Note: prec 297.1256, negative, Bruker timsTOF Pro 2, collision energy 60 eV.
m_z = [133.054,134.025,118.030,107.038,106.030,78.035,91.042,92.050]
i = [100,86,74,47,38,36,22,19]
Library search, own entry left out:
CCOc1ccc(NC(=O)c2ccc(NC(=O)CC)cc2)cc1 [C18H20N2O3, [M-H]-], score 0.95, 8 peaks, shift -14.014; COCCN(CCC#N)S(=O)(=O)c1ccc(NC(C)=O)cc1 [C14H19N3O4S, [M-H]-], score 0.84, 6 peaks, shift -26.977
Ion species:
[M-H]-
Monoisotopic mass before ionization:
298.1317
Which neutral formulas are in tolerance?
C8H20FN6O3P (+3.4 ppm), C17H18N2O3 (+3.8 ppm), C9H23ClN6OS (-4.6 ppm), C12H27ClN2S2 (+8.2 ppm); 33 CHNOPSFCl formulas within 10 ppm
Determine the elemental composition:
C17H18N2O3
Interpreted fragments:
134.025 C7H4NO2-; 133.054 C8H7NO-; 118.030 C7H4NO-; 107.038 C6H5NO-; 106.030 C6H4NO-
Notes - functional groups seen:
amide; benzene ring
Structure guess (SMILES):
c1(NC(=O)c2ccc(NC(C)=O)cc2)ccc(OCC)cc1
